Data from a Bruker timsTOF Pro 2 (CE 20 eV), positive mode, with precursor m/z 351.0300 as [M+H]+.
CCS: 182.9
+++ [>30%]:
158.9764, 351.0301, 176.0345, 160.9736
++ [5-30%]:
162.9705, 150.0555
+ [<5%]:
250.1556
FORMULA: C16H12Cl2N2O3
FRAGMENTS: 176.0345 C9H6NO3+, 158.9764 C7H5Cl2+, 150.0555 C8H8NO2+
SMILES: O=C1COc2ccc(C(=O)NCc3ccc(Cl)cc3Cl)cc2N1
